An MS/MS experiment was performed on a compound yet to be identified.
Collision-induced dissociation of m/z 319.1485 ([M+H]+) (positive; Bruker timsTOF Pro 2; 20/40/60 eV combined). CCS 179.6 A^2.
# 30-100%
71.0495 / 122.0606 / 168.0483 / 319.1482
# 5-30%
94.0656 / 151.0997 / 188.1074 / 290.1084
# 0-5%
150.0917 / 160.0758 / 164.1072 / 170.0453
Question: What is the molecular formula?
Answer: C17H22N2O2S
Question: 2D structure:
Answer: O1CCCC1c1nc(CNc2ccc(C)cc2OCC)cs1
